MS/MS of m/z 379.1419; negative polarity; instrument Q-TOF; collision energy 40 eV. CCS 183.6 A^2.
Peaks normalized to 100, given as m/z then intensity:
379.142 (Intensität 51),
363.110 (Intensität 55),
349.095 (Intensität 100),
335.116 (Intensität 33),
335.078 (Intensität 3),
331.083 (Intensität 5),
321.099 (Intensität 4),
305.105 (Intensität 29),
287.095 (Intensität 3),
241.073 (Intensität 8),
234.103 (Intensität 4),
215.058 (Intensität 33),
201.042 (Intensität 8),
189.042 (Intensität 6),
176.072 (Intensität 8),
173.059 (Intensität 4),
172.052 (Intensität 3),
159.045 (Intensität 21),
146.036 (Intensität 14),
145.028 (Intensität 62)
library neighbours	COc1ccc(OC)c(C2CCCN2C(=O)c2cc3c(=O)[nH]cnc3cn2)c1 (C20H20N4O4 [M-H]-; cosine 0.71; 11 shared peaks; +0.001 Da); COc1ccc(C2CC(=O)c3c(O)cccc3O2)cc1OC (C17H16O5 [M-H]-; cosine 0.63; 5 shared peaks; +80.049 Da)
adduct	[M-H]-
formula	C20H20N4O4
fragments	363.110 C19H15N4O4-; 349.095 C18H13N4O4-; 145.028 C9H5O2-
smiles	c1(=O)[nH]cnc2cnc(C(=O)N3CCCC3c3ccc(OC)c(OC)c3)cc12
